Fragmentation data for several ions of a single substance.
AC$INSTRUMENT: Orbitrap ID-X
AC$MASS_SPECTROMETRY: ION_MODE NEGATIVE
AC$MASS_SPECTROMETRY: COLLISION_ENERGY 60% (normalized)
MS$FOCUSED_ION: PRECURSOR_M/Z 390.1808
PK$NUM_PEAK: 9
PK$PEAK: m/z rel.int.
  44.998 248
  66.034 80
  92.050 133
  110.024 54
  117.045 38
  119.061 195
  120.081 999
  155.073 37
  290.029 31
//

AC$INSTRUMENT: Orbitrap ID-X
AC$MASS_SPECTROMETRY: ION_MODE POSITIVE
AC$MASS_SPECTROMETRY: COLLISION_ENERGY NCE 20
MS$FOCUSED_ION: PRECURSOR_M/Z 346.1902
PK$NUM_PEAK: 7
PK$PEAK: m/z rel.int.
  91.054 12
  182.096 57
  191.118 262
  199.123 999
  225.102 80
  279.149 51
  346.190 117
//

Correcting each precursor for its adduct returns 345.1826 from 390.1808 as [M+HCOO]-, 345.1829 from 346.1902 as [M+H]+.
What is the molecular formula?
C22H23N3O
Label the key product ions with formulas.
from the [M+H]+ precursor, 279.149 C18H19N2O+, 225.102 C14H13N2O+, 199.123 C13H15N2+, 191.118 C11H15N2O+, 182.096 C13H12N+
Enter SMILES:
Cc1ccc(NC(=O)N2CCn3cccc3C2c2ccccc2)cc1C
